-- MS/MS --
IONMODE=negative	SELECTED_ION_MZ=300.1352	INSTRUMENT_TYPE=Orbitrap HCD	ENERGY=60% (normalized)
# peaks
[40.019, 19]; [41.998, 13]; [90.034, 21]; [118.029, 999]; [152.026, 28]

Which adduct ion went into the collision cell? [M-H]-. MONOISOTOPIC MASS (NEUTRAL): 301.1426. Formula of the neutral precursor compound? C16H19N3O3. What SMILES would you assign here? CC1(C)CC(NC(=O)c2cc(-c3ccccc3O)n[nH]2)CO1.
